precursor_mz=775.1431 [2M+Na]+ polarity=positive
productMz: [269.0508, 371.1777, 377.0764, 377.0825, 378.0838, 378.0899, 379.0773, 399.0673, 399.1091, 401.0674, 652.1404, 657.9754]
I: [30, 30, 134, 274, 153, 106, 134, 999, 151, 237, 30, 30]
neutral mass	376.0761
formula	C17H17ClN4O2S
smiles	Cc1nc2nc(SCc3cc(Cl)c4c(c3)OCCO4)nn2c(C)c1C
instrument	Bruker timsTOF Pro 2
collision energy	20 eV
ccs	297.4
